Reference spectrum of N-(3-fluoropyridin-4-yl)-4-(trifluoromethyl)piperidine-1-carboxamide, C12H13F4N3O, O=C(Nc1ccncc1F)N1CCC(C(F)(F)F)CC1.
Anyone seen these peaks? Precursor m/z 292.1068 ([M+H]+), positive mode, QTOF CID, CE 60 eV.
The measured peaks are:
Minor (0-5%): 95.0110 [C3H2F3+], 95.0295, 109.0264 [C4H4F3+], 111.0359 [C5H4FN2+], 119.0245 [C6H3N2O+], 138.0537 [C5H7F3N+]
Moderate (5-30%): 77.0202 [C3H3F2+], 77.0389, 84.0248, 91.0314, 96.0246 [C5H3FN+], 114.0358, 117.0517 [C6H7F2+], 118.0470 [C5H6F2N+]
Major (30-100%): 97.0451 [C6H6F+], 139.0309 [C6H4FN2O+]
